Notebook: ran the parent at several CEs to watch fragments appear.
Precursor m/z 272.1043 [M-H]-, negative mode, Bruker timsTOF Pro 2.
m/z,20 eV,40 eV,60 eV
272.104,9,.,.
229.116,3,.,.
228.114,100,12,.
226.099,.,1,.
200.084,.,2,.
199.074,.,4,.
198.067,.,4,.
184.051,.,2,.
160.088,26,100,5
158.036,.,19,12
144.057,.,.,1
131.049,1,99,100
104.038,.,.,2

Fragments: 228.114 C13H14N3O-; 160.088 C9H10N3-; 158.036 C8H4N3O-
Formula: C14H15N3O3
Smiles: CCn1ncc2ccc(NC(=O)C3(C(=O)O)CC3)cc21
Name: 1-[(1-ethyl-1H-indazol-6-yl)carbamoyl]cyclopropane-1-carboxylic acid
